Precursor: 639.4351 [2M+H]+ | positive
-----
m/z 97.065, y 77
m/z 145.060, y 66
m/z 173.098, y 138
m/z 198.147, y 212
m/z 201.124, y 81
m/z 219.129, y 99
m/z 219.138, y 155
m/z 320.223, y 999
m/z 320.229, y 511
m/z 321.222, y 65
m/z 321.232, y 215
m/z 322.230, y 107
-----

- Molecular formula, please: C19H29NO3
- Inferred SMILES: CCOc1ccc(C2(CNC(=O)CC(C)C)CCOCC2)cc1
- Which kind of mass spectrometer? Bruker timsTOF Pro 2
- Which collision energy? stepped 20/40/60 eV
- Collision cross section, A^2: 275.1
